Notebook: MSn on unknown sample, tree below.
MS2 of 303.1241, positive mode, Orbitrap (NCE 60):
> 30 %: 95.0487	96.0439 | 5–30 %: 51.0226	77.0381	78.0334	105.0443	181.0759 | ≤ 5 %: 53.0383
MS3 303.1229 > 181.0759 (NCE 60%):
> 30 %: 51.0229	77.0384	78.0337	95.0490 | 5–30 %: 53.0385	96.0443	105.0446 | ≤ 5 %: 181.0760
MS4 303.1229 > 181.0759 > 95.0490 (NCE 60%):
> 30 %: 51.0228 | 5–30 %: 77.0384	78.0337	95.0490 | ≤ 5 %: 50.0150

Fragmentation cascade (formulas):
C18H15N4O+ -(C6H6N2O)-> C12H9N2+
Fragmented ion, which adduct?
[M+H]+
Deduce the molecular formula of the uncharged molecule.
C18H14N4O
Give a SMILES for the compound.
O=C(NN=C(c1ccccc1)c1ccccn1)c1ccccn1
